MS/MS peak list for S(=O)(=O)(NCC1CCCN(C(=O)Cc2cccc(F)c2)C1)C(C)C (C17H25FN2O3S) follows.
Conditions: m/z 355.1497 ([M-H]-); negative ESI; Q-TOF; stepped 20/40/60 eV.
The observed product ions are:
219.1172 100 C9H19N2O2S-
177.0704 30 C6H13N2O2S-
355.1499 19 C17H24FN2O3S-
135.0251 8 C8H4FO-
64.9710 4 HO2S-
159.0598 4 C6H11N2OS-
63.9631 3 O2S-
221.1142 3
Collision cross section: 181.6
